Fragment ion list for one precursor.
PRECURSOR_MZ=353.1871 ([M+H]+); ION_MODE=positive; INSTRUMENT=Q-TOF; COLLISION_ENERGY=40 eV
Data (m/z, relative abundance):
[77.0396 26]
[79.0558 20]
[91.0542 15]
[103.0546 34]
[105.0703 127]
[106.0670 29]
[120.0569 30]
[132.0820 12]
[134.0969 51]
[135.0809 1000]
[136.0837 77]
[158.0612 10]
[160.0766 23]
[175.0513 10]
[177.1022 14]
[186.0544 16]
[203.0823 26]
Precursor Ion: C21H25N2O3+
Fragments: 135.0809 C9H11O+, 134.0969 C9H12N+, 120.0569 C8H8O+, 105.0703 C8H9+, 103.0546 C8H7+
Formula: C21H24N2O3
Smiles: COc1ccc(C(C)CC(=O)N2CCCc3c(C(N)=O)cccc32)cc1
